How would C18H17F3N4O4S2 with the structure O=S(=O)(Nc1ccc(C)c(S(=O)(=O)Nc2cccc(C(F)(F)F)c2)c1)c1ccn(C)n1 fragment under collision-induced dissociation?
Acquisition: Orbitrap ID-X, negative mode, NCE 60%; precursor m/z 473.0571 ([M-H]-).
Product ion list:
263.0795  6% | 168.0117  81% | 160.0372  8% | 122.0606  100% | 120.0449  42% | 105.0578  10% | 104.0502  8% | 81.0452  13%
